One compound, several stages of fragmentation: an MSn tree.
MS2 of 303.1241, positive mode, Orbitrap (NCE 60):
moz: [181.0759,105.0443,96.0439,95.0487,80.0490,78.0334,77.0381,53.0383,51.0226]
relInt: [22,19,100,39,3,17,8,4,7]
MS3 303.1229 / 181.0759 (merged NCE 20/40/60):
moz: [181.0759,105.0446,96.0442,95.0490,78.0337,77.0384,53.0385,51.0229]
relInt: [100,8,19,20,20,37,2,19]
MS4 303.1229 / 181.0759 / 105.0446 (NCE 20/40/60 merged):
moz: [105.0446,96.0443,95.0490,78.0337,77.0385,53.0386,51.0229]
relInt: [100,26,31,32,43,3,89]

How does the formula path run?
C18H15N4O+, minus C6H6N2O gives C12H9N2+, minus C6H4 gives C6H5N2+
Adduct	[M+H]+
Formula	C18H14N4O
Smiles	O=C(NN=C(c1ccccc1)c1ccccn1)c1ccccn1
